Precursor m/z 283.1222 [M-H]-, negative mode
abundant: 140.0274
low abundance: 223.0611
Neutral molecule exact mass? 284.1292. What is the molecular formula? C14H21ClN2O2. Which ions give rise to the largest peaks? 140.0274 C7H7ClN-. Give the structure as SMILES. Cc1cccc(Cl)c1NC(=O)CNC(CO)C(C)C. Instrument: Bruker timsTOF Pro 2. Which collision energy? 40 eV. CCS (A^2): 166.5.
